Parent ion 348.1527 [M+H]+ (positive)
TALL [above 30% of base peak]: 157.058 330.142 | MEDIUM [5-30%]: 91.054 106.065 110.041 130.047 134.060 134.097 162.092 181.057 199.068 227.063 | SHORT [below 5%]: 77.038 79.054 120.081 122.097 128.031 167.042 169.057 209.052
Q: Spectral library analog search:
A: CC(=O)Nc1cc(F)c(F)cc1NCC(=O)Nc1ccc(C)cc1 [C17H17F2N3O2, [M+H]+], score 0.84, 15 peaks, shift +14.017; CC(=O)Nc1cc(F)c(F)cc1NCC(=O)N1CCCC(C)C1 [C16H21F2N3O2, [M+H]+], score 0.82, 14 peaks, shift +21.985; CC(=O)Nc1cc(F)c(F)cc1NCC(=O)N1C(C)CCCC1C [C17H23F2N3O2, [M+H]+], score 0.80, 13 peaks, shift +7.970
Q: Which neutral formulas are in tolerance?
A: C13H25N5O2S2 (+1.3 ppm), C10H21ClF3N7O (+1.7 ppm), C18H19F2N3O2 (+2.6 ppm); 60 CHNOPSFCl formulas within 10 ppm
Q: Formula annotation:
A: C18H19F2N3O2
Q: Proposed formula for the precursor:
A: C18H20F2N3O2+
Q: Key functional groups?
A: amide; aniline nitrogen; benzene ring; aryl fluoride
Q: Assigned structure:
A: CCN(C(=O)CNc1cc(F)c(F)cc1NC(C)=O)c1ccccc1
Q: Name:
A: 2-[(2-acetamido-4,5-difluorophenyl)amino]-N-ethyl-N-phenylacetamide
Q: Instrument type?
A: Bruker timsTOF Pro 2
Q: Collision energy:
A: stepped 20/40/60 eV
Q: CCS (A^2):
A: 179.8
